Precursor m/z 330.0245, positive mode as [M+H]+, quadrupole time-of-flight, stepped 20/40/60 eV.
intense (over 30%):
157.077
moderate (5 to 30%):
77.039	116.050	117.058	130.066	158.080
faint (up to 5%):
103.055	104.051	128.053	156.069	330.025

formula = C15H12BrN3O
smiles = O=c1ccc(Br)cn1Cc1ccn(-c2ccccc2)n1
